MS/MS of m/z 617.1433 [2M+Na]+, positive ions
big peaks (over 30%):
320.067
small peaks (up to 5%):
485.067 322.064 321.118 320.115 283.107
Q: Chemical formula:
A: C14H16ClNO4
Q: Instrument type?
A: Bruker timsTOF Pro 2
Q: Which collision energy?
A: stepped 20/40/60 eV
Q: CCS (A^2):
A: 238.9
